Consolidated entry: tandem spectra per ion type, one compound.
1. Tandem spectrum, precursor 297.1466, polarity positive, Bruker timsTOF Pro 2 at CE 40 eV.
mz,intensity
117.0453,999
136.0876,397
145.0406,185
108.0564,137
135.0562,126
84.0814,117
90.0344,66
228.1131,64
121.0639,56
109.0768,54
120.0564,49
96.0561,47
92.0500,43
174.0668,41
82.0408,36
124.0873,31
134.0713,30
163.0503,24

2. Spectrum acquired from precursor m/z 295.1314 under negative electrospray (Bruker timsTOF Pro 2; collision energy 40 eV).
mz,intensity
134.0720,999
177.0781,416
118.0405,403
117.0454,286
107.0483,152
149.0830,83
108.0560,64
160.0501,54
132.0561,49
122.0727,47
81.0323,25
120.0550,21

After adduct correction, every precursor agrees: 296.1393 from 297.1466 as [M+H]+, 296.1387 from 295.1314 as [M-H]-.
formula	C15H16N6O
fragments	from the [M+H]+ precursor, 145.0406 C8H5N2O+, 136.0876 C7H10N3+, 135.0562 C7H7N2O+, 117.0453 C7H5N2+, 108.0564 C5H6N3+
smiles	Cc1nc(C(=O)N2CCCCC2c2nc[nH]n2)ccc1C#N
